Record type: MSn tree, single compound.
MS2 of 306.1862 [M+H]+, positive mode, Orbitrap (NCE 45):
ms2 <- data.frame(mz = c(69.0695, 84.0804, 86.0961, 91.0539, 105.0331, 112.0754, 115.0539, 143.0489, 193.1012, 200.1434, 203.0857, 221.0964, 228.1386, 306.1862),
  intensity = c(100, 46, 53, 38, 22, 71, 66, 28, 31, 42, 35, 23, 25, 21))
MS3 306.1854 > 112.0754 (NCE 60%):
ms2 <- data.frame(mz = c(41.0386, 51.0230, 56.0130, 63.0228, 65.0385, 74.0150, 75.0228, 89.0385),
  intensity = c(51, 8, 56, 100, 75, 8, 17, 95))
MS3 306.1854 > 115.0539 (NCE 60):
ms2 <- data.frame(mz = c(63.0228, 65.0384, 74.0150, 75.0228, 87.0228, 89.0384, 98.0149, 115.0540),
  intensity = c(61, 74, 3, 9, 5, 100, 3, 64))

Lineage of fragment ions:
C21H24NO+ -(C15H14)-> C6H10NO+
C21H24NO+ -(C12H17NO)-> C9H7+
Which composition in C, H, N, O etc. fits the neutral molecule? C21H23NO
Putative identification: 1-[(2,2-diphenylcyclopropyl)carbonyl]piperidine
2D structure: O=C(C1CC1(c1ccccc1)c1ccccc1)N1CCCCC1
